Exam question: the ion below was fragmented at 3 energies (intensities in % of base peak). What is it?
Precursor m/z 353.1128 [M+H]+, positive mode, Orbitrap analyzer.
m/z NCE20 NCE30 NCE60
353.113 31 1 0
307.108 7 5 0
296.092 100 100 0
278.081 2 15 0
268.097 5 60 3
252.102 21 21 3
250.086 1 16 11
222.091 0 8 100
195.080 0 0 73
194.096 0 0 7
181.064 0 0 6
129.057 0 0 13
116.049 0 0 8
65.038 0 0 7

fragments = 278.081 C17H12NO3+, 252.102 C16H14NO2+, 250.086 C16H12NO2+, 222.091 C15H12NO+, 129.057 C9H7N+
formula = C19H16N2O5
smiles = Cc1nc(C(=O)NCC(=O)O)c(O)c2ccc(Oc3ccccc3)cc12
name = Roxadustat
